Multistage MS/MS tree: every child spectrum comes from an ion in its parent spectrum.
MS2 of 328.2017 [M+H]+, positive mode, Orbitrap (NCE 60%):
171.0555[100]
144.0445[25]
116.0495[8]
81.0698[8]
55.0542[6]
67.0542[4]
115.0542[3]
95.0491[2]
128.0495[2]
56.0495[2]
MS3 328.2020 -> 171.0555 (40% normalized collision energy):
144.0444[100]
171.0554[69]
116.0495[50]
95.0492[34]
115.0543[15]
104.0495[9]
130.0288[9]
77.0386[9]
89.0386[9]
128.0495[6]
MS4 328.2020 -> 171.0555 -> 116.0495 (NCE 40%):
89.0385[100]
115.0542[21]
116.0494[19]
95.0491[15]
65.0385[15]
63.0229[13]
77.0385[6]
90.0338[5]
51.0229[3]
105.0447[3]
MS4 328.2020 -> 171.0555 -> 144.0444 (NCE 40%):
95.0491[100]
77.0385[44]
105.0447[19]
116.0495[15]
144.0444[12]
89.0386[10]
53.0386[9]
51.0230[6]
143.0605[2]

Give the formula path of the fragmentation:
C19H26N3O2+ -(C9H19NO)-> C10H7N2O+ -(C2HNO)-> C8H6N+
C19H26N3O2+ -(C9H19NO)-> C10H7N2O+ -(CHN)-> C9H6NO+
{"formula": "C19H25N3O2", "smiles": "CC(C)CC1CC(NC(=O)c2cn[nH]c2-c2ccccc2)CCO1"}
